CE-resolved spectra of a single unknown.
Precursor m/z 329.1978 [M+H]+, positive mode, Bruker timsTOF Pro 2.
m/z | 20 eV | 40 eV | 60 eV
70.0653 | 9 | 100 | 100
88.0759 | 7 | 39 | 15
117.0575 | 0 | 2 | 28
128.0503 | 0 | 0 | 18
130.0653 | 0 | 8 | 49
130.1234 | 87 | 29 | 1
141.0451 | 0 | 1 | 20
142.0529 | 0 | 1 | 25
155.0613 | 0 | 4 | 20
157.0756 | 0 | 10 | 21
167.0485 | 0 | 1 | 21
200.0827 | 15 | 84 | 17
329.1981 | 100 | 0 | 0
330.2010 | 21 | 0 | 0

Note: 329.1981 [C18H25N4O2+] is the top peak at low CE, replaced by 70.0653 [C4H8N+] once the energy is high.
{"fragments": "200.0827 C11H10N3O+; 157.0756 C10H9N2+; 155.0613 C10H7N2+; 142.0529 C9H6N2+; 141.0451 C9H5N2+; 130.1234 C7H16NO+; 128.0503 C9H6N+; 88.0759 C4H10NO+", "formula": "C18H24N4O2", "smiles": "C1CC(OC(C)C)CN1C(=O)Nc1nn(C)cc1-c1ccccc1"}
